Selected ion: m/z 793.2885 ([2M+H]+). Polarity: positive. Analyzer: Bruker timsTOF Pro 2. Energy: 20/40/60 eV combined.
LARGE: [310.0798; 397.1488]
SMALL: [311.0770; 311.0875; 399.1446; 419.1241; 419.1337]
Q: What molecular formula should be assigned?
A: C18H19F3N4O3
Q: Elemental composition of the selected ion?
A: C36H39F6N8O6+
Q: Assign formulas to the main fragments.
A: 310.0798 C14H11F3N3O2+
Q: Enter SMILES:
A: Cc1ccc(NC(=O)c2c(C(F)(F)F)n[nH]c2C)cc1C(=O)N1CCOCC1
